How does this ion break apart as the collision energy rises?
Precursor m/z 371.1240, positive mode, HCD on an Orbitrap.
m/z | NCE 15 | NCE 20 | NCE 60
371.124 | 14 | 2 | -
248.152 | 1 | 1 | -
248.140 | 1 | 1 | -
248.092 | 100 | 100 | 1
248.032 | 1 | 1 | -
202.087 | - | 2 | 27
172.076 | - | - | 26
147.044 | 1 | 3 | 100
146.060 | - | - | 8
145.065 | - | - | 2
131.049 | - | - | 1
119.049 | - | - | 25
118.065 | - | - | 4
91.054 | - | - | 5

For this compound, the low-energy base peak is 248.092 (C13H14NO4+) and the high-energy base peak is 147.044 (C9H7O2+).
{"adduct": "[M]+", "formula": "C19H19N2O6+", "smiles": "O=C(C=Cc1ccc(O)cc1)NC(CC[n+]1cccc(C(=O)O)c1)C(=O)O"}
